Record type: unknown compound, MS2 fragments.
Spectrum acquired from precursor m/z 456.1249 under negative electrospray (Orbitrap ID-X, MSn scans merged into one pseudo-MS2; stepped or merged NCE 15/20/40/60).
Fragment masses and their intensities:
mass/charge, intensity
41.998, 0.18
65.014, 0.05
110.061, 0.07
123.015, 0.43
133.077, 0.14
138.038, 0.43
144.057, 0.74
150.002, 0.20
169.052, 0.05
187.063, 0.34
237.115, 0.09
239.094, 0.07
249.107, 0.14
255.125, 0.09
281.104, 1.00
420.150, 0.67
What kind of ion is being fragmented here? [M+Cl]-. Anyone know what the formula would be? C22H23N5O2S. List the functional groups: amide, thioether, benzene ring, pyridine, piperidine, pyrazole. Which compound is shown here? N-[3-(METHYLSULFANYL)PHENYL]-1-[5-(PYRIDIN-4-YL)-1H-PYRAZOLE-3-CARBONYL]PIPERIDINE-4-CARBOXAMIDE. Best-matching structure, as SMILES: CSc1cccc(NC(=O)C2CCN(C(=O)c3cc(-c4ccncc4)n[nH]3)CC2)c1.
